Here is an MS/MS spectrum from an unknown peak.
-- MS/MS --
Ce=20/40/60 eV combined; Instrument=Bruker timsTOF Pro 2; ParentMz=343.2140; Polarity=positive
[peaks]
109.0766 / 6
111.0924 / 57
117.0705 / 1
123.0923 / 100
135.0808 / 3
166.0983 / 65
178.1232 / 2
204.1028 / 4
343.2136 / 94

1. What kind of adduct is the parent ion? [M+H]+
2. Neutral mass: 342.2056
3. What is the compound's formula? C19H26N4O2
4. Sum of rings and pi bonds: 9
5. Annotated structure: Cc1nn(C)c(C)c1CNC(=O)N1CCOC(C)(c2ccccc2)C1
